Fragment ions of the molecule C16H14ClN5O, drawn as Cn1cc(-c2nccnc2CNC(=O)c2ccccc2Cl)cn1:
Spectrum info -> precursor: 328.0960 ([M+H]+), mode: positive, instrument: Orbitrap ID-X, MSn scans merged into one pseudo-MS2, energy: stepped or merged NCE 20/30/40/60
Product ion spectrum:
74.0150(0.08) [C6H2+] 75.0228(0.65) [C6H3+] 78.0337(0.07) [C5H4N+] 105.0446(0.13) 110.9995(0.10) [C6H4Cl+] 129.0100(0.23) 132.0555(0.25) 138.9945(1.00) [C7H4ClO+] 139.0056(0.42) 146.0712(0.13) 173.0822(0.87) [C9H9N4+] 328.0956(0.45) [C16H15ClN5O+]
